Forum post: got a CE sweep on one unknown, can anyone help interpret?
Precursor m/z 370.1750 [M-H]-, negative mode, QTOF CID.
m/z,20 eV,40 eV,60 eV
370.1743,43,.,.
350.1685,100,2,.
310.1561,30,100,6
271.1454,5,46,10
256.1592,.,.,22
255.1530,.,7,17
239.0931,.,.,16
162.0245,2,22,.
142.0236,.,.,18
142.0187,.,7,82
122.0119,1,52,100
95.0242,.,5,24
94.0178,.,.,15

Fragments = 350.1685 C18H22F2N3O2-; 310.1561 C18H20N3O2-; 271.1454 C16H19N2O2-; 162.0245 C5H4F2N2O2-; 142.0187 C5H3FN2O2-; 95.0242 C4H3N2O-; 94.0178 C4H2N2O-
Formula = C18H24F3N3O2
Smiles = CC1(C(=O)NCC(=O)NCC(F)(F)F)CCN(Cc2ccccc2)CC1
